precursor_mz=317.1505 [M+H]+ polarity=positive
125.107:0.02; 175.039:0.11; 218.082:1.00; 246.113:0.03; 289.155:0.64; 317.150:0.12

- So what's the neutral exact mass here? 316.1423
- Composition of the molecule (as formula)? C17H20N2O4
- Fragmentation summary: 289.155 C16H21N2O3+; 246.113 C14H16NO3+; 218.082 C12H12NO3+; 175.039 C10H7O3+
- Functional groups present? amide; lactam; methoxy; benzene ring; piperazine; furan
- Which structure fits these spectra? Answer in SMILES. CCCC1C(=O)NCCN1C(=O)c1cc2cccc(OC)c2o1
- Any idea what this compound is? 4-(7-methoxy-1-benzofuran-2-carbonyl)-3-propylpiperazin-2-one
- Instrument: Bruker timsTOF Pro 2
- Collision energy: 20 eV
- CCS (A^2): 178.0
